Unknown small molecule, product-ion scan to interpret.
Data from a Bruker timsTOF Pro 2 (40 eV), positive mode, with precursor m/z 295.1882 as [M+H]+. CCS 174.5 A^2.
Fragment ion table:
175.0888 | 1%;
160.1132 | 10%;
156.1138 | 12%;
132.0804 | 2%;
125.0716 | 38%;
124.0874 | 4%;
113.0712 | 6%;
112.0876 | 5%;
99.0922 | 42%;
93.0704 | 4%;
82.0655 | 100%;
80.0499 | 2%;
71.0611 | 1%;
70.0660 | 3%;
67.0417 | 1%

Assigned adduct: [M+H]+. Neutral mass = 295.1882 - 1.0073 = 294.1809 Da.
We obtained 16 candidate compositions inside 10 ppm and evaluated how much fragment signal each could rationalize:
C13H22N6O2 +1.7 ppm, 99%
C10H23FN6O3 -2.2 ppm, 95%
C11H27N4O3P -3.9 ppm, 74%
C8H23ClN10 +4.6 ppm, 69%
C10H26N6O2S -9.8 ppm, 74%
C13H22N6O2 explains the most fragment signal, so it is taken as the formula (+1.7 ppm, 6 rings plus double bonds).
How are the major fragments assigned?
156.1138 C7H14N3O+, loss of C6H9N3O
125.0716 C6H9N2O+, loss of C7H14N4O
124.0874 C6H10N3+, loss of C7H13N3O2
113.0712 C5H9N2O+, loss of C8H14N4O
112.0876 C5H10N3+, loss of C8H13N3O2
99.0922 C5H11N2+, loss of C8H12N4O2
82.0655 C5H8N+, loss of C8H15N5O2
Fragments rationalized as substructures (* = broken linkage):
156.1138 *CN1CCC(NC(=O)NC)C1
112.0876 *Nc1cc(C)nn1C
99.0922 *CN1CCC(N*)C1
82.0655 *CN1CCC(*)C1
Match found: C13H22N6O2 / CNC(=O)NC1CCN(CC(=O)Nc2cc(C)nn2C)C1
